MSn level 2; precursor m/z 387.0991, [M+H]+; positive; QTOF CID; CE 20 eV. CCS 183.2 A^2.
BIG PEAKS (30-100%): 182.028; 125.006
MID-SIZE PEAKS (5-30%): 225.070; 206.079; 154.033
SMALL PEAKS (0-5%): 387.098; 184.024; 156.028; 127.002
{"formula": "C17H17F3N2O3S", "smiles": "Cc1ccc(C(=O)NCC(=O)NCCOc2ccc(C(F)(F)F)cc2)s1", "name": "2-[(5-methylthiophen-2-yl)formamido]-N-{2-[4-(trifluoromethyl)phenoxy]ethyl}acetamide"}
